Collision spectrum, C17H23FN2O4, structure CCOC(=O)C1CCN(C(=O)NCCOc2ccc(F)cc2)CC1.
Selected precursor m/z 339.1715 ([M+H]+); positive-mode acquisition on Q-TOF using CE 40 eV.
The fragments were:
HIGH, > 30 %: 84.0811 [C5H10N+] / 112.0764 [C6H10NO+] / 128.0713 [C6H10NO2+] / 158.1183 [C8H16NO2+]
MID, 5–30 %: 67.0547 [C5H7+] / 94.0657 / 110.0608 / 112.1132 [C7H14N+] / 113.0601 [C6H9O2+] / 156.1028 [C8H14NO2+] / 199.1086 / 227.1389 [C11H19N2O3+]
CCS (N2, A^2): 183.8
